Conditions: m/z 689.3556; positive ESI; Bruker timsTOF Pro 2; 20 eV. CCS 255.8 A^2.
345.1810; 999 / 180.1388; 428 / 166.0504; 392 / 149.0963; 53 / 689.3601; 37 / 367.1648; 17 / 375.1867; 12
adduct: [2M+H]+
formula: C19H24N2O4
fragments: 345.1810 C19H25N2O4+; 180.1388 C11H18NO+; 166.0504 C8H8NO3+
smiles: COc1c(C)cc(CN(C)C(=O)Cn2c(C)cc(O)cc2=O)cc1C
